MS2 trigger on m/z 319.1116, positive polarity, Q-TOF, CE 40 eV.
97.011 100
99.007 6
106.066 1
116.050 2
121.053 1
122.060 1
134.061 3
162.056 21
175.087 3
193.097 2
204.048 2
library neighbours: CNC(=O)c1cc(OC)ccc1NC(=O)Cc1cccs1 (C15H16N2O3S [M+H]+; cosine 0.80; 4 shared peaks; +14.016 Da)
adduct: [M+H]+
neutral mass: 318.1038
formula: C16H18N2O3S
groups: amide; benzene ring; thiophene
smiles: CC(=O)Nc1ccccc1OCC(=O)N(C)Cc1cccs1
